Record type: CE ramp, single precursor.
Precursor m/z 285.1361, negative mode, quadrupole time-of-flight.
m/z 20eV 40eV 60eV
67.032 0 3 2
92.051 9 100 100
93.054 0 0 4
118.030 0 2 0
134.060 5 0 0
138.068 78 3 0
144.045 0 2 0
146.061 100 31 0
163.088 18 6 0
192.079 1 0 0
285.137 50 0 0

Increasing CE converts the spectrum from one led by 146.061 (C9H8NO-) to one led by 92.051 (C6H6N-).
Adduct: [M-H]-
Fragments: 163.088 C9H11N2O-, 146.061 C9H8NO-, 138.068 C6H8N3O-, 92.051 C6H6N-
Formula: C15H18N4O2
Smiles: CC(C(=O)NCCC(=O)Nc1ccccc1)n1cccn1
